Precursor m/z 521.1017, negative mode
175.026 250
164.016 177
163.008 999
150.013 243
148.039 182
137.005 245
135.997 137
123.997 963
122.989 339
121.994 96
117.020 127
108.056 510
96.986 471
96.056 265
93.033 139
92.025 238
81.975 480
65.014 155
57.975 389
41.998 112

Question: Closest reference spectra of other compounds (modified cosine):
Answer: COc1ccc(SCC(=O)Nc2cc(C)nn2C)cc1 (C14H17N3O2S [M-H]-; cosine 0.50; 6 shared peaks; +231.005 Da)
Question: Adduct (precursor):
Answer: [M-H]-
Question: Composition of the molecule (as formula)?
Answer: C19H22N8O6S2
Question: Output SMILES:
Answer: CON=C(C(=O)NC1C(=O)N2C(C(=O)O)=C(Cn3ccc(=N)n3CCO)CSC12)c1csc(N)n1
Question: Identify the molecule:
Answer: cefoselisum
Question: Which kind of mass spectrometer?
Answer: Orbitrap ID-X
Question: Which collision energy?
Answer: NCE 60
